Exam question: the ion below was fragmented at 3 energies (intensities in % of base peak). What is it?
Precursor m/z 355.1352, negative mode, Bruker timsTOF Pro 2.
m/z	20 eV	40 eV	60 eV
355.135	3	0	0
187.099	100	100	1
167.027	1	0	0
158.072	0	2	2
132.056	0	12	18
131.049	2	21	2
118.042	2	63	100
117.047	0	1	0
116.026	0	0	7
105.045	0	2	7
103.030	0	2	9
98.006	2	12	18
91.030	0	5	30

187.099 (C10H11N4-) is most intense at low collision energy but is overtaken by 118.042 (C6H4N3-) at high collision energy.
State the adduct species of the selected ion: [M-H]-
Top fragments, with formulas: 187.099 C10H11N4-; 132.056 C7H6N3-; 118.042 C6H4N3-; 98.006 C4H4NS-; 91.030 C5H3N2-
Formula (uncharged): C17H20N6OS
Resolved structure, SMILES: Cc1csc(C(C)NC(=O)N2CCN(c3ccc(C#N)cn3)CC2)n1
Can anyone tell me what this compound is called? 4-(5-cyanopyridin-2-yl)-N-[1-(4-methyl-1,3-thiazol-2-yl)ethyl]piperazine-1-carboxamide
